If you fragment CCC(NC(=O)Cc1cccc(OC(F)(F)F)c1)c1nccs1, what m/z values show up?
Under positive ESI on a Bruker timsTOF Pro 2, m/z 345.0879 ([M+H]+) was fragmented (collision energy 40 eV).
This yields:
86.0059 = 3% [C3H4NS+]; 98.0063 = 16% [C4H4NS+]; 109.0451 = 2%; 126.0375 = 100% [C6H8NS+]; 175.0375 = 25% [C8H6F3O+]
